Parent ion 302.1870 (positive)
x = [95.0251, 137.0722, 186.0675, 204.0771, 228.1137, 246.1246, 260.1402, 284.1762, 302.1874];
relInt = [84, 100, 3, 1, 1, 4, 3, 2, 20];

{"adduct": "[M+H]+", "neutral_mass": "301.1790", "formula": "C17H23N3O2", "smiles": "CC(CC)Oc1ccc(NC(=O)c2ccn(C(C)C)n2)cc1", "instrument": "Bruker timsTOF Pro 2", "collision_energy": "20/40/60 eV combined", "ccs": "182.8"}
